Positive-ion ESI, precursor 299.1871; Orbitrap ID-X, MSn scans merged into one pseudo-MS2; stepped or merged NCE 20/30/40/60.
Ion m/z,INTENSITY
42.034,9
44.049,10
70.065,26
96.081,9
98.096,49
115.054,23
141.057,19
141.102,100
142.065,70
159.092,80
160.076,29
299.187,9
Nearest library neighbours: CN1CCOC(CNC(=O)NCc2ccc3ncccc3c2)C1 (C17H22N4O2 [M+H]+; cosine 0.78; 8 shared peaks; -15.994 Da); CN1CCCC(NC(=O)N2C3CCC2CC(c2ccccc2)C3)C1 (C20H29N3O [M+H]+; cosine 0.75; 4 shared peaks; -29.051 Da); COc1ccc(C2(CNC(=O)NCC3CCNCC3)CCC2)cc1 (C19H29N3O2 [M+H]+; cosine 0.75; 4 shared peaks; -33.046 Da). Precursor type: [M+H]+. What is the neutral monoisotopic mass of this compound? 298.1794. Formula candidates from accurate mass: C9H24ClFN8 (+0.6 ppm), C17H22N4O (+1.6 ppm), C14H23FN4O2 (-2.3 ppm), C9H26N6O3S (+3.7 ppm), C15H27N2O2P (-4.0 ppm); 8 CHNOPSFCl formulas within 5 ppm. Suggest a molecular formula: C17H22N4O. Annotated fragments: 159.092 C10H11N2+, 142.065 C10H8N+, 141.102 C7H13N2O+, 98.096 C6H12N+, 70.065 C4H8N+. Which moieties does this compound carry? tertiary amine; urea; benzene ring; pyridine; pyrrolidine. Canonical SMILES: CN1CCCC1CNC(=O)NCc1cccc2cccnc12.
